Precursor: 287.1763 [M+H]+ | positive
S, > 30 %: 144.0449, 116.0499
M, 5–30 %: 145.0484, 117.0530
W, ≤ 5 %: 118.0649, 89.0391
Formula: C17H22N2O2
What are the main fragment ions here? 144.0449 C9H6NO+, 116.0499 C8H6N+
Q: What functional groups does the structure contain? amide, alcohol, benzene ring, indole
Enter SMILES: O=C(NCC(O)C1CCCCC1)c1cccc2[nH]ccc12
Instrument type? Bruker timsTOF Pro 2
Collision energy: 40 eV
Collision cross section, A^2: 171.6
